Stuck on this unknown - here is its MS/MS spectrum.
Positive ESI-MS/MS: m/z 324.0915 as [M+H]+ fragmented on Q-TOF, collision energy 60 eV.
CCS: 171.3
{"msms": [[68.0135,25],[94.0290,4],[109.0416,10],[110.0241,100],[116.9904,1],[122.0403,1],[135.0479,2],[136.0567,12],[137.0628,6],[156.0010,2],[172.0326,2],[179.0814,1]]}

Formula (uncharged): C15H15ClFN3O2. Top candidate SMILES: Cc1ocnc1C(=O)N1CCN(c2ccc(F)cc2Cl)CC1. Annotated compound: 1-(2-chloro-4-fluorophenyl)-4-(5-methyl-1,3-oxazole-4-carbonyl)piperazine.
